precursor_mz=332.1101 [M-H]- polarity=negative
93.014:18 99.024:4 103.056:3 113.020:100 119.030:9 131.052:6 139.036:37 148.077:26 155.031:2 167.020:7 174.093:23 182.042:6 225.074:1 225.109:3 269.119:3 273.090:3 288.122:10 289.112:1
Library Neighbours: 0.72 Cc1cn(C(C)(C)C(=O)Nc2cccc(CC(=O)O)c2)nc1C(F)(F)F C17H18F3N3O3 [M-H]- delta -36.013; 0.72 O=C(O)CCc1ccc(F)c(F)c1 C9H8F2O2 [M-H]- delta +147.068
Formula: C18H17F2NO3
Fragments: 288.122 C17H16F2NO-; 174.093 C11H12NO-; 167.020 C8H3F2NO-; 148.077 C9H10NO-; 139.036 C8H5F2-; 119.030 C8H4F-; 113.020 C6H3F2-; 93.014 C6H2F-
Smiles: CC(NC(=O)CCc1ccc(C(=O)O)cc1)c1ccc(F)c(F)c1
Instrument: Bruker timsTOF Pro 2
Collision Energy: 40 eV
Ccs: 188.4
